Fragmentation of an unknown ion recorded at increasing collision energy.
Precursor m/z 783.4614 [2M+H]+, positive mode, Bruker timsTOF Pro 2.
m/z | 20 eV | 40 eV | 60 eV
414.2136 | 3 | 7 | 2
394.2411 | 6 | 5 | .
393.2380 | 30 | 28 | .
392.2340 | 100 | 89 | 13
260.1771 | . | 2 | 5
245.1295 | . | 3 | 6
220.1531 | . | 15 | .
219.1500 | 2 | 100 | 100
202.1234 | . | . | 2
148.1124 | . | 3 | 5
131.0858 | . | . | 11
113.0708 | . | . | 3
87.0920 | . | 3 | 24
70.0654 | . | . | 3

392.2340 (C24H30N3O2+) is most intense at low collision energy but is overtaken by 219.1500 (C13H19N2O+) at high collision energy.
{"fragments": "392.2340 C24H30N3O2+; 219.1500 C13H19N2O+; 131.0858 C10H11+; 87.0920 C4H11N2+", "formula": "C24H29N3O2", "smiles": "c1ccccc1CCC(=O)N1CCC(NC(=O)NC2CCC2c2ccccc2)C1"}
